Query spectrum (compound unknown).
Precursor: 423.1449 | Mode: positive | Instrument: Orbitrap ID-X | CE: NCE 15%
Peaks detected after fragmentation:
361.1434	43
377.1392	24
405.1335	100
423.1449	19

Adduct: [M+H-H2O]+
Neutral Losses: H2O (water) to 405.1335; CH2O2 (formic acid (or H2O + CO)) to 377.1392
Formula: C24H24O8
Class: Phenylpropanoids and polyketides > Depsides and depsidones
Np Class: Polyketides / Aromatic polyketides
Smiles: CC=C(C)c1cc(OC)c(C)c2c1Oc1c(CO)c(O)cc(C(C)=CC(=O)O)c1C(=O)O2
Name: Auranticin A
